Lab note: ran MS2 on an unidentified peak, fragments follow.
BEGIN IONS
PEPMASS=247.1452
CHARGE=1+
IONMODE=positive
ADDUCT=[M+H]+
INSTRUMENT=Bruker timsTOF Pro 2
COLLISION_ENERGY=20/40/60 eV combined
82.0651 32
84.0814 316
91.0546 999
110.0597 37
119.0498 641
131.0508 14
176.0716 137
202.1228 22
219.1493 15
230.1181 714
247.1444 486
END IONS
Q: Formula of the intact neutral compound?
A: C14H18N2O2
Q: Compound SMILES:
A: NC1CCN(C(=O)C2Cc3ccccc3O2)CC1
